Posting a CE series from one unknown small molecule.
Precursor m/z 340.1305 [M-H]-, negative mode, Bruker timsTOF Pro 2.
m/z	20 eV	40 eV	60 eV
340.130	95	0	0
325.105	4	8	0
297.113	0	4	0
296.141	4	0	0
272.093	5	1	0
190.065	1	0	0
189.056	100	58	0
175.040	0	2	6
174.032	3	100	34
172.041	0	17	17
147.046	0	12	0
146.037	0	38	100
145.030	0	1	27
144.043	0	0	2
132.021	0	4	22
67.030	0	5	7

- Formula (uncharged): C18H19N3O4
- Structure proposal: COc1ccc2c(CC(=O)NCCCn3ccnc3)cc(=O)oc2c1
